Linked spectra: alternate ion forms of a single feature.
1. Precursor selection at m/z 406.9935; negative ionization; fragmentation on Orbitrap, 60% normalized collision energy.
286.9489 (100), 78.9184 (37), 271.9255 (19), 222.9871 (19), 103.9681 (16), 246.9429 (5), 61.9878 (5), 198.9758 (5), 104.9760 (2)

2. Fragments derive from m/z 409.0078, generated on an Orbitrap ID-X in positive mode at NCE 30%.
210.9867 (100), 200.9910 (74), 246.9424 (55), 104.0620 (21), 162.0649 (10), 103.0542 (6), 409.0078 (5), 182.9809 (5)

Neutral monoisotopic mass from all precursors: 408.0008 from 406.9935 as [M-H]-, 408.0005 from 409.0078 as [M+H]+.
What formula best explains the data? C14H13BrN6O2S. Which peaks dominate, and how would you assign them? from the [M+H]+ precursor, 246.9424 C8H8BrO2S+; 182.9809 C8H8Br+; 162.0649 C6H6N6+; 104.0620 C8H8+; 103.0542 C8H7+. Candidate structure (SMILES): CCc1cc(S(=O)(=O)Nc2ncnn2-c2ncccn2)ccc1Br.
